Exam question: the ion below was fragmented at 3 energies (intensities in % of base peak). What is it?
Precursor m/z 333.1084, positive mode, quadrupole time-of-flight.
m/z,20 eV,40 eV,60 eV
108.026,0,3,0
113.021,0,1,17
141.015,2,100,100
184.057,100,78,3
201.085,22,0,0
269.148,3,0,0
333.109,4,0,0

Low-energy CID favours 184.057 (C9H8F2NO+), whereas high-energy CID favours 141.015 (C7H3F2O+).
Q: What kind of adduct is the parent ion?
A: [M+H]+
Q: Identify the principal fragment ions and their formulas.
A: 184.057 C9H8F2NO+, 141.015 C7H3F2O+, 113.021 C6H3F2+
Q: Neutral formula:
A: C14H18F2N2O3S
Q: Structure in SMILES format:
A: CC1CC(S(=O)(=O)NCCNC(=O)c2c(F)cccc2F)C1
